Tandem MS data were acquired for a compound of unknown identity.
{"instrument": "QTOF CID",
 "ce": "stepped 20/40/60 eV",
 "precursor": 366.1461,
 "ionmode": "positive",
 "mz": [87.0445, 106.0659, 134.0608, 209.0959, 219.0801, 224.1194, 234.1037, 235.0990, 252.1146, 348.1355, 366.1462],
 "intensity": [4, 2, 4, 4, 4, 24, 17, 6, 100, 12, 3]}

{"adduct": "[M+H]+", "neutral_losses": "H2O (water) to 348.1355", "formula": "C20H19N3O4", "groups": "carboxylic acid, amide, phenol, benzene ring", "name": "4-{[2-(3-hydroxyquinoxalin-2-yl)-5-methylphenyl]carbamoyl}butanoic acid", "smiles": "Cc1ccc(-c2nc3ccccc3nc2O)c(NC(=O)CCCC(=O)O)c1"}
